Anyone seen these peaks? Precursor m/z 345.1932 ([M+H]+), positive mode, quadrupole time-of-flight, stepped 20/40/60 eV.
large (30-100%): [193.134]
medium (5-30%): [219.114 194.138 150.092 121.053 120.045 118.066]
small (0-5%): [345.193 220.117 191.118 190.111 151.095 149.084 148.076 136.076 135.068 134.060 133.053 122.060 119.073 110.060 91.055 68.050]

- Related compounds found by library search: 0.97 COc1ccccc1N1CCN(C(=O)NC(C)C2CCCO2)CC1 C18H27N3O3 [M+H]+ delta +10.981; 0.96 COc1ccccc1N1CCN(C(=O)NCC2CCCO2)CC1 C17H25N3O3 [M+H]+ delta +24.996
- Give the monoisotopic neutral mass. 344.1848
- Empirical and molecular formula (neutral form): C18H24N4O3
- Which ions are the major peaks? 193.134 C11H17N2O+; 150.092 C9H12NO+; 120.045 C7H6NO+
- Putative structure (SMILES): COc1ccccc1N1CCN(C(=O)NCc2c(C)noc2C)CC1
- Which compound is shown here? N-[(3,5-dimethyl-1,2-oxazol-4-yl)methyl]-4-(2-methoxyphenyl)piperazine-1-carboxamide
